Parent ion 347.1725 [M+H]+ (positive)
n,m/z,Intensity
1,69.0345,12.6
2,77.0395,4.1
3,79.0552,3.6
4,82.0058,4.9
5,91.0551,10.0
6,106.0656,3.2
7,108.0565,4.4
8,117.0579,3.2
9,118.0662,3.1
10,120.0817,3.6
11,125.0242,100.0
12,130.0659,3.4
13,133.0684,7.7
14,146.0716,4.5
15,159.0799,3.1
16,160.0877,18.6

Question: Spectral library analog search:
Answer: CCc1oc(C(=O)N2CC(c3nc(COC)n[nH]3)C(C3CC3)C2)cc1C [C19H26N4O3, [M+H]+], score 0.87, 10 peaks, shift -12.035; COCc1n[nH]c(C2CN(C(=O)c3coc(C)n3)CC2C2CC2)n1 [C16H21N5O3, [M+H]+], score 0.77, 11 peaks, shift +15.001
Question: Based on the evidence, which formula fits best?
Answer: C17H22N4O4
Question: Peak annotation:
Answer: 160.0877 C9H10N3+, 125.0242 C6H5O3+, 69.0345 C4H5O+
Question: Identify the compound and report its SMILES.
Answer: C(OC)c1n[nH]c(C2CN(C(=O)c3ccc(OC)o3)CC2C2CC2)n1
Question: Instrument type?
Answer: Bruker timsTOF Pro 2
Question: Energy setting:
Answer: 60 eV
Question: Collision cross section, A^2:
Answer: 183.2
